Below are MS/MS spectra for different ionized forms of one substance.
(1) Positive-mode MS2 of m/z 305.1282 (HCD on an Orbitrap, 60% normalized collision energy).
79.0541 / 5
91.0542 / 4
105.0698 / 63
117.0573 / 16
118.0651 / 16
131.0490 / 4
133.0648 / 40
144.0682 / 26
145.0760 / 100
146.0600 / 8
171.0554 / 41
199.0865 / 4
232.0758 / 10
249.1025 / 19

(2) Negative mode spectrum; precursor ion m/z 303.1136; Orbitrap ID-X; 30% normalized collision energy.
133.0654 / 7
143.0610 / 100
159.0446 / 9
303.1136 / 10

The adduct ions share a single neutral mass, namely 304.1209 from 305.1282 as [M+H]+, 304.1209 from 303.1136 as [M-H]-.
{"formula": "C19H16N2O2", "fragments": "from the [M-H]- precursor, 159.0446 C10H7O2-, 143.0610 C9H7N2-, 133.0654 C9H9O-", "smiles": "c1c(NC(=O)C2CCOc3ccccc32)cnc2ccccc12"}
